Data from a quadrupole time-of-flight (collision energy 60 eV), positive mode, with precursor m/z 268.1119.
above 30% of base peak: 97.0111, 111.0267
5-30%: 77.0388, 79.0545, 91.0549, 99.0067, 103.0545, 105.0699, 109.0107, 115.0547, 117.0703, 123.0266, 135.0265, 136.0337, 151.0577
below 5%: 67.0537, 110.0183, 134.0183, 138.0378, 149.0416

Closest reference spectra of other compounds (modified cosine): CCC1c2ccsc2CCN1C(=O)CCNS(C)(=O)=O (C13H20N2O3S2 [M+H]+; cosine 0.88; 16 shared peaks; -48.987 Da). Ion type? [M+H]+. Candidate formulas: C20H13N (-0.7 ppm), C12H17N3O2S (+1.8 ppm), C7H12F3N7O (-3.4 ppm), C10H19FNO4P (+3.9 ppm), C7H18ClN7S (+5.0 ppm); 19 CHNOPSFCl formulas within 10 ppm. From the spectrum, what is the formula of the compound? C12H17N3O2S. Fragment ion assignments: 151.0577 C9H11S+, 136.0337 C8H8S+, 135.0265 C8H7S+, 123.0266 C7H7S+, 111.0267 C6H7S+, 109.0107 C6H5S+, 97.0111 C5H5S+, 77.0388 C6H5+. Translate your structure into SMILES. C(N)(=O)NC(=O)CN1CC(c2ccsc2)CC1C.
